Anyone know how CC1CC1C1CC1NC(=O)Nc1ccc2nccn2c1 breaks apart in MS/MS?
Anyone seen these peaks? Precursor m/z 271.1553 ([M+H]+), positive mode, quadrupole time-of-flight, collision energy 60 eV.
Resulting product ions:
peak_mz = np.array([160.0514, 119.0248, 91.0297, 117.0455, 105.0455, 134.0721, 76.0185, 93.0454, 132.0563, 106.0528, 107.0607, 78.0344, 90.0348])
abundance = np.array([100, 79, 33, 18, 12, 11, 9, 7, 6, 5, 4, 2, 2])
ion = ["C8H6N3O+", "", "C5H3N2+", "C7H5N2+", "C6H5N2+", "C7H8N3+", "C5H2N+", "C5H5N2+", "C7H6N3+", "C6H6N2+", "C6H7N2+", "C5H4N+", "C6H4N+"]
Ion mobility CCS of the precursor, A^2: 169.6
